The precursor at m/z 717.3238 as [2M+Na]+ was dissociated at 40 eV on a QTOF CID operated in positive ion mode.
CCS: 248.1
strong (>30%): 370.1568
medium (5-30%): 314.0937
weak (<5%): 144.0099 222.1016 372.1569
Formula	C18H25N3O2S
Smiles	O=S(=O)(CCN1CC=C(c2c[nH]c3ncccc23)CC1)C(C)(C)C
